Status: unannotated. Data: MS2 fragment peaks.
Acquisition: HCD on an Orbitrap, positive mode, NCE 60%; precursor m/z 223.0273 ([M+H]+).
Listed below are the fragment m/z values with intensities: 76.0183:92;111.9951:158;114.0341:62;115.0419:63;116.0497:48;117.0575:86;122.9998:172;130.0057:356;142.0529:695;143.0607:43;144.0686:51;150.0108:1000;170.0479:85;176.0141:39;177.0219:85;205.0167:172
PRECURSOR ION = C10H8ClN2O2+
FORMULA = C10H7ClN2O2
RDBE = 8
SMILES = O=C(O)c1cccn1-c1ncccc1Cl
